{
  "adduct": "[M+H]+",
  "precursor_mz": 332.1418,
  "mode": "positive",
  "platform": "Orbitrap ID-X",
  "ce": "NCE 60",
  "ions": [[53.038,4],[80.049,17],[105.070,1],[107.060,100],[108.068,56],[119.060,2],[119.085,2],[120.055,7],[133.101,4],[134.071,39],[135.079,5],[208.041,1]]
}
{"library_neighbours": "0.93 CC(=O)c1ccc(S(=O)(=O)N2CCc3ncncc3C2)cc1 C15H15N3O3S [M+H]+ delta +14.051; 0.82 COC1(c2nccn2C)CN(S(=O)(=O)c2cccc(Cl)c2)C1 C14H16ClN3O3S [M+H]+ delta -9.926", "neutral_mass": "331.1354", "formula": "C17H21N3O2S", "rdbe": "9", "smiles": "Cc1cc(C)c(C)c(S(=O)(=O)N2CCc3ncncc3C2)c1C"}
